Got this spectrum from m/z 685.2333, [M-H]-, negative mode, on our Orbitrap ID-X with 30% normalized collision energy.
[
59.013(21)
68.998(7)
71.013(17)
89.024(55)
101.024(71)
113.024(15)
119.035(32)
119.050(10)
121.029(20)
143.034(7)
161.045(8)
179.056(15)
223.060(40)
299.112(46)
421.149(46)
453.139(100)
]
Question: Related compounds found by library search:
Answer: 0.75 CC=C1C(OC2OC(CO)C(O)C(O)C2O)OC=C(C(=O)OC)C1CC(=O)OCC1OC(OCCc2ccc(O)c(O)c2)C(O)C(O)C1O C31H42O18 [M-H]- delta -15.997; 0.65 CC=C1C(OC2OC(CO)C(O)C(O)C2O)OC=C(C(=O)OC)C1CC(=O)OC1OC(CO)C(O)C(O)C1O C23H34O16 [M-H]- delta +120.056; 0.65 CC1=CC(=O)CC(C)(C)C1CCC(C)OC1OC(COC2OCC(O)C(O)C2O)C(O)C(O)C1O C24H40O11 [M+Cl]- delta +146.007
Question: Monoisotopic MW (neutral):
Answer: 686.2422
Question: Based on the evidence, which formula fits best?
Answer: C31H42O17
Question: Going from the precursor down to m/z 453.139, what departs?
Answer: C10H16O6
Question: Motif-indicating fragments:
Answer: 113.024 = hexuronic-acid or hexose ring fragment, 59.013 = acetate or sugar cross-ring ion
Question: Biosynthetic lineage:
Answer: Terpenoids / Monoterpenoids / Secoiridoid monoterpenoids
Question: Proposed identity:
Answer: Nuezhenide
Question: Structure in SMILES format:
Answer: CC=C1C(OC2OC(CO)C(O)C(O)C2O)OC=C(C(=O)OC)C1CC(=O)OCC1OC(OCCc2ccc(O)cc2)C(O)C(O)C1O
Question: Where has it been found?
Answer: Ligustrum lucidum, Ligustrum japonicum, Syringa vulgaris and others
